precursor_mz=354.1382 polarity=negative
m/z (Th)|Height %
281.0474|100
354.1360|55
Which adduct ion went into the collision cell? [M-H]-. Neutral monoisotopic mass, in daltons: 355.1451. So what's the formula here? C20H22ClN3O. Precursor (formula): C20H21ClN3O-. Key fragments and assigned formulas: 281.0474 C16H10ClN2O-. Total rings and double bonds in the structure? 11. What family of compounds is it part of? Quinolines and derivatives / Aminoquinolines and derivatives. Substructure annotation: phenol; tertiary amine; aniline nitrogen; benzene ring; pyridine; aryl chloride. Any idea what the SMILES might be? c1cc2c(Nc3ccc(O)c(CN(CC)CC)c3)ccnc2cc1Cl. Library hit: amodiaquine. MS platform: Orbitrap ID-X. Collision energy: merged NCE 20/30/60.
